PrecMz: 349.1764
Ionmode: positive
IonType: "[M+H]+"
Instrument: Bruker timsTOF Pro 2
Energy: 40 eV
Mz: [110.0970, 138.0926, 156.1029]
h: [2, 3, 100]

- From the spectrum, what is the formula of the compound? C18H24N2O5
- Enter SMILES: CC(C(=O)Nc1ccc2c(c1)OCCCO2)N1CCC(C(=O)O)CC1
